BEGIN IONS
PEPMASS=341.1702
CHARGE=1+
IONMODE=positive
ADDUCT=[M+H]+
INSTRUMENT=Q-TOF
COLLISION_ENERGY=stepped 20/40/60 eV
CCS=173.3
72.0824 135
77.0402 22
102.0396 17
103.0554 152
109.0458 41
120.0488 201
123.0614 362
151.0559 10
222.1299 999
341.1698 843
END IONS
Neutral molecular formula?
C17H25FN2O2S
What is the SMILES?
CC(C)(CNC(=O)CCc1cccc(F)c1)N1CCS(=O)CC1
